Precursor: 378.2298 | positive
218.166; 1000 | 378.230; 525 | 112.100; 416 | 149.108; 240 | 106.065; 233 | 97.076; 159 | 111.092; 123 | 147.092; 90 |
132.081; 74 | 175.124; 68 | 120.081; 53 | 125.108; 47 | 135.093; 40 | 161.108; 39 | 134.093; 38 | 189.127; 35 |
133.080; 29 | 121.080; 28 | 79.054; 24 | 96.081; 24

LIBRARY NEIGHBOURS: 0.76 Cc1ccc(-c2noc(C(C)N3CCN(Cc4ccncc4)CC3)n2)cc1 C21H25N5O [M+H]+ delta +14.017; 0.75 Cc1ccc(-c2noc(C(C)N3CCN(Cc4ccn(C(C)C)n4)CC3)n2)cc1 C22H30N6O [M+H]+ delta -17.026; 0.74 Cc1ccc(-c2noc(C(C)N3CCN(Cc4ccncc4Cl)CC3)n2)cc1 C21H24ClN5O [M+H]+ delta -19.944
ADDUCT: [M+H]+
FORMULA: C22H27N5O
FRAGMENTS: 218.166 C13H20N3+; 149.108 C9H13N2+; 112.100 C6H12N2+; 106.065 C7H8N+; 97.076 C5H9N2+
SMILES: Cc1ccc(-c2noc(C(C)N3CCN(Cc4ncccc4C)CC3)n2)cc1
NAME: 1-{1-[3-(4-methylphenyl)-1,2,4-oxadiazol-5-yl]ethyl}-4-[(3-methylpyridin-2-yl)methyl]piperazine
INSTRUMENT: Bruker timsTOF Pro 2
COLLISION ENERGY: 20/40/60 eV combined
CCS: 201.6
